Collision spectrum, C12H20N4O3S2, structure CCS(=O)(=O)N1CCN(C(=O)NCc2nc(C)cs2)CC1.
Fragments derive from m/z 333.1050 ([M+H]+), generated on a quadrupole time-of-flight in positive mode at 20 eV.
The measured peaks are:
30-100% | 155.0279	179.0856
5-30% | 112.0231	179.0951	333.1025
0-5% | 175.0248
Collision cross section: 163.9
